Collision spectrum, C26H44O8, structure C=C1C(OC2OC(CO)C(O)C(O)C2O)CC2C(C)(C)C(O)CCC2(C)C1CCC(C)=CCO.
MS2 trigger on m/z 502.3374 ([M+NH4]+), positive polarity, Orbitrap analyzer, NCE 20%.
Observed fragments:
strong (>30%): 269.2266 287.2375
medium (5-30%): 305.2482
weak (<5%): 161.1325 187.1483
